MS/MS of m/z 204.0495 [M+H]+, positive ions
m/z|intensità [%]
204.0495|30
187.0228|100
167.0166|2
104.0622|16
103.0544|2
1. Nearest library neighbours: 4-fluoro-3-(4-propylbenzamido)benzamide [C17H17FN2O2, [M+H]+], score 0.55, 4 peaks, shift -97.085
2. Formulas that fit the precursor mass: C6H4F3N5 (+1.7 ppm), C5H11F2NO3S (-2.7 ppm), C8H10FNO2S (+2.9 ppm), C7H9NO6 (-3.8 ppm)
3. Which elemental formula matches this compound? C8H10FNO2S
4. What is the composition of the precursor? C8H11FNO2S+
5. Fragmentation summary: 187.0228 C8H8FO2S+; 104.0622 C8H8+
6. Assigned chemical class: Benzenoids > Benzene and substituted derivatives > Phenethylamines
7. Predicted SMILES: NCCc1ccc(S(=O)(=O)F)cc1
8. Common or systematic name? 4-(2-Aminoethyl)benzenesulfonyl fluoride
9. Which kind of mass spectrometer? Orbitrap ID-X
10. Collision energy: 20% (normalized)
